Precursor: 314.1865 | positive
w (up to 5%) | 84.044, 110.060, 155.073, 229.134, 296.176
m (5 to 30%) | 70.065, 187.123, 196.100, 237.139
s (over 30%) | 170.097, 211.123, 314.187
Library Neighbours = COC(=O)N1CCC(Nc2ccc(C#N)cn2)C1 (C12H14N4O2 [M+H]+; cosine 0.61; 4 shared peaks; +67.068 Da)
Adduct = [M+H]+
Candidate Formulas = C9H25FN7O2P (+0.3 ppm), C18H23N3O2 (+0.6 ppm), C13H26F3N3S (-2.3 ppm), C10H27N5O4S (+2.7 ppm), C16H28NO3P (-4.7 ppm); 13 CHNOPSFCl formulas within 5 ppm
Formula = C18H23N3O2
Precursor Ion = C18H24N3O2+
Fragments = 237.139 C16H17N2+, 211.123 C14H15N2+, 196.100 C13H12N2+, 187.123 C12H15N2+, 170.097 C12H12N+, 155.073 C11H9N+, 110.060 C6H8NO+, 70.065 C4H8N+
Diagnostic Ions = 70.065 = pyrrolinium (proline/pyrrolidine immonium)
Groups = amide; alcohol; benzene ring; pyridine; pyrrolidine
Smiles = c1cnc(N2CC(O)C(CC(N)=O)C2)c2c(C)c(C)cc(C)c12
Instrument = Orbitrap ID-X
Collision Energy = merged NCE 20/45/60
